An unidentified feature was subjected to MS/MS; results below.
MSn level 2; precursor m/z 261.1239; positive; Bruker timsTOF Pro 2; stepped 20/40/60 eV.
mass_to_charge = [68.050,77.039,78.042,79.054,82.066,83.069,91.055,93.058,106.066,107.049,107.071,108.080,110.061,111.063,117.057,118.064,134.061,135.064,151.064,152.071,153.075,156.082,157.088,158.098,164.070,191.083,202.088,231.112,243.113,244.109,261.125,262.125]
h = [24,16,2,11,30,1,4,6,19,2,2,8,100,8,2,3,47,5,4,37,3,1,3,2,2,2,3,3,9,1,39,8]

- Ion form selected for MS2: [M+H]+
- Write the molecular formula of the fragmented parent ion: C14H17N2O3+
- Annotate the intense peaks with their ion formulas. 152.071 C8H10NO2+; 134.061 C8H8NO+; 110.061 C6H8NO+
- Annotate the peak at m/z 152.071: C8H10NO2+
- Are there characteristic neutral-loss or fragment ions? 77.039 = phenyl
- What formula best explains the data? C14H16N2O3
- Predicted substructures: carboxylic acid, aniline nitrogen, benzene ring
- Structure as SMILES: Cc1cc(C(=O)O)ccc1NCc1c(C)noc1C
- What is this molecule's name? 4-{[(3,5-dimethyl-1,2-oxazol-4-yl)methyl]amino}-3-methylbenzoic acid
